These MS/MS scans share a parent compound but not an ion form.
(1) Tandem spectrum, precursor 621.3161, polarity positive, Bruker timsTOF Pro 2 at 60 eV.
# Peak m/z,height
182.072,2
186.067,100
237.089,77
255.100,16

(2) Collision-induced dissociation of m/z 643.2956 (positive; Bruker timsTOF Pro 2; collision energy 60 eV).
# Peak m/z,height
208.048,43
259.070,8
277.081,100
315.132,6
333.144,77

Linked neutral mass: 310.1544 from 621.3161 as [2M+H]+, 310.1532 from 643.2956 as [2M+Na]+
Q: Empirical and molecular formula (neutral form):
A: C16H18N6O
Q: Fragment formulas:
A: from the [2M+Na]+ precursor, 333.144 C16H18N6NaO+, 277.081 C12H10N6NaO+, 259.070 C12H8N6Na+, 208.048 C10H7N3NaO+
Q: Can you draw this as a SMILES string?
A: C(=O)(Nc1ccccc1-c1cc[nH]n1)c1ncn(C(C)(C)C)n1
